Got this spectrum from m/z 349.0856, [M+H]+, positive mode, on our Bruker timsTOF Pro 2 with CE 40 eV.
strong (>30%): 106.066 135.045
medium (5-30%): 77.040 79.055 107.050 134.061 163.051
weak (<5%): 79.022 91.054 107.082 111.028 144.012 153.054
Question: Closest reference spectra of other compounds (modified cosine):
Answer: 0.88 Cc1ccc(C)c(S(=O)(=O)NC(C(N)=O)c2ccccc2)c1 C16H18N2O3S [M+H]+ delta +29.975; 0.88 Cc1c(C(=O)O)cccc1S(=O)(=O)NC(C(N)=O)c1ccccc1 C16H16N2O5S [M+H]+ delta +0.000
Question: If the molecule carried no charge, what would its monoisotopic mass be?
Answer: 348.0780
Question: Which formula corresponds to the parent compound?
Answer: C16H16N2O5S
Question: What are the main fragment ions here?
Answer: 135.045 C8H7O2+; 134.061 C8H8NO+; 107.050 C7H7O+; 106.066 C7H8N+; 79.055 C6H7+; 77.040 C6H5+
Question: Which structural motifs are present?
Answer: carboxylic acid, amide, sulfonamide, benzene ring
Question: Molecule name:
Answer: 4-{[carbamoyl(phenyl)methyl]sulfamoyl}-3-methylbenzoic acid
Question: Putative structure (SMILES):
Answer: Cc1cc(C(=O)O)ccc1S(=O)(=O)NC(C(N)=O)c1ccccc1
